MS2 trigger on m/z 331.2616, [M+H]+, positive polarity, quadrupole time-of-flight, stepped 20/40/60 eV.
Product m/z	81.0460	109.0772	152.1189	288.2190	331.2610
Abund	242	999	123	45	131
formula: C18H30N6
rdbe: 7
smiles: CCn1cc(CN(C)CC2CCCN(C)C2c2ccnn2C)cn1
